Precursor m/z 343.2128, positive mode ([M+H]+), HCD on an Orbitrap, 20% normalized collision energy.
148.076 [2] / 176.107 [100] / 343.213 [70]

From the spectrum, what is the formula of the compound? C19H26N4O2. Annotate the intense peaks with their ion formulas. 176.107 C11H14NO+. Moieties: amide; aniline nitrogen; benzene ring; piperidine. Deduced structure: CCN(CC)c1ccc(C(=O)N2CCC(c3cc(N)on3)CC2)cc1. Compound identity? 3-{1-[4-(DIETHYLAMINO)BENZOYL]PIPERIDIN-4-YL}-1,2-OXAZOL-5-AMINE.
